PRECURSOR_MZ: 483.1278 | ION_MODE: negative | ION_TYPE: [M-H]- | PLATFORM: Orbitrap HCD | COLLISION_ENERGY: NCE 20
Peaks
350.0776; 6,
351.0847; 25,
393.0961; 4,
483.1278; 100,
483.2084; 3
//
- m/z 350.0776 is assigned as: C20H14O6-
- Which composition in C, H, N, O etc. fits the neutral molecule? C25H24O10
- Double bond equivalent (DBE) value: 14
- Superclass/class: Organic oxygen compounds > Organooxygen compounds > Carbohydrates and carbohydrate conjugates
- Which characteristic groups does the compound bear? phenol; alcohol; methoxy; benzene ring; furan
- Please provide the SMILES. COc1c(-c2ccc(O)cc2)cc(OC)c2c1oc1cc(O)c(OC3OC(CO)C(O)C3O)cc12
